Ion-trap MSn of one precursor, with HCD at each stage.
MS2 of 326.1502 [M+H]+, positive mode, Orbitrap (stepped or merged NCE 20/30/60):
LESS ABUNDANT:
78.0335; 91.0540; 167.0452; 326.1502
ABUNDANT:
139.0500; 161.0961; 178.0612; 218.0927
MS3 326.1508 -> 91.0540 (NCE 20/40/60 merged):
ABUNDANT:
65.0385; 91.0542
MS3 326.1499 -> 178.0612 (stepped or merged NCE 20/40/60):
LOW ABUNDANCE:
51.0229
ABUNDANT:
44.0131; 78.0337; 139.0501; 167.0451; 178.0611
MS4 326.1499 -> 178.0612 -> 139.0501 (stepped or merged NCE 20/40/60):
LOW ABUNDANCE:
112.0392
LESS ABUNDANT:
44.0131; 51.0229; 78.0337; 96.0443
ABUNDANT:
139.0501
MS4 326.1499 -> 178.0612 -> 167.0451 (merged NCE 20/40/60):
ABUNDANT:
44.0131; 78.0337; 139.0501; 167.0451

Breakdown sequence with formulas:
C18H20N3O3+ -(C11H13N3O3)-> C7H7+
C18H20N3O3+ -(C10H12O)-> C8H8N3O2+ -(C2HN)-> C6H7N2O2+
Formula: C18H19N3O3
Smiles: COc1ccc(C2CCN(C(=O)c3ccc(C(N)=O)cn3)C2)cc1
